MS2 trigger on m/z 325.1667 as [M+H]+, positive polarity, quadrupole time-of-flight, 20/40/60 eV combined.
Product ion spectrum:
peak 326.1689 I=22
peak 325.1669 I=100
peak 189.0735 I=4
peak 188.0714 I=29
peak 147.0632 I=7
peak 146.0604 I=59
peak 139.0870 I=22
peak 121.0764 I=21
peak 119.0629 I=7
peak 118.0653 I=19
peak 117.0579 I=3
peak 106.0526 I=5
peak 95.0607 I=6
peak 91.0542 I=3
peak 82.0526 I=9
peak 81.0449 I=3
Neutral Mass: 324.1586
Candidate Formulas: C18H20N4O2 (+2.5 ppm), C14H28O6S (-3.8 ppm), C12H22F2N4O4 (-4.6 ppm), C11H17FN10O (+7.2 ppm); 34 CHNOPSFCl formulas within 10 ppm
Formula: C18H20N4O2
Fragments: 188.0714 C11H10NO2+, 146.0604 C9H8NO+, 139.0870 C7H11N2O+, 121.0764 C7H9N2+, 118.0653 C8H8N+, 106.0526 C6H6N2+, 95.0607 C5H7N2+, 82.0526 C4H6N2+
Rdbe: 11
Smiles: O=C(NC1CCc2nccn2C1)C1CC(=O)N(c2ccccc2)C1
